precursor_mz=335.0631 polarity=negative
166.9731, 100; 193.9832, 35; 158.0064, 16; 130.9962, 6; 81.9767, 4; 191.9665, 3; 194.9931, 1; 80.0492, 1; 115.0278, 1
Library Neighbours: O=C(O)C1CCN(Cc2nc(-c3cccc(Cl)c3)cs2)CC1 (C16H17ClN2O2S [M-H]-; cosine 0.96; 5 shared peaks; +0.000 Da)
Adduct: [M-H]-
Formula: C16H17ClN2O2S
Rdbe: 9
Groups: carboxylic acid, tertiary amine, benzene ring, pyrrolidine, thiazole, aryl chloride
Smiles: CC1(C(=O)O)CCN(Cc2nc(-c3cccc(Cl)c3)cs2)C1
Instrument: Bruker timsTOF Pro 2
Collision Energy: 60 eV
Ccs: 190.5
